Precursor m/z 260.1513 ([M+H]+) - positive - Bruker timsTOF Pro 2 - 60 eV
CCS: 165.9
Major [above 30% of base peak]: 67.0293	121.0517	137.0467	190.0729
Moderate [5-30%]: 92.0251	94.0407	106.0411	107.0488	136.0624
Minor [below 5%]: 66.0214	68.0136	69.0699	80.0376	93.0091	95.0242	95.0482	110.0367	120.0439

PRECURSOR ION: C13H18N5O+
FRAGMENTS: 190.0729 C8H8N5O+, 136.0624 C5H6N5+, 121.0517 C5H5N4+, 95.0242 C4H3N2O+, 94.0407 C4H4N3+, 92.0251 C4H2N3+, 80.0376 C4H4N2+, 67.0293 C3H3N2+
FORMULA: C13H17N5O
RDBE: 8
SMILES: CC(c1nc(-c2cc(N)ncn2)no1)C1CCCC1
